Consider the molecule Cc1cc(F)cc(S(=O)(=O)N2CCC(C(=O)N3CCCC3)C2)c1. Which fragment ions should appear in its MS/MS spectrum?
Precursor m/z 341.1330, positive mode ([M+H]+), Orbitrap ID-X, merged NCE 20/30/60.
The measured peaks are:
S > 30 %: [72.0806 [C4H10N+], 341.1325 [C16H22FN2O3S+], 109.0445 [C7H6F+], 127.0551, 242.0648 [C11H13FNO2S+]]
M 5–30 %: [137.0507, 126.0911 [C7H12NO+], 173.0068 [C7H6FO2S+], 151.1229 [C9H15N2+], 68.0492 [C4H6N+], 270.0598 [C12H13FNO3S+], 288.0703]
W ≤ 5 %: [70.0648 [C4H8N+], 69.0570 [C4H7N+], 83.0288, 98.0598 [C5H8NO+]]
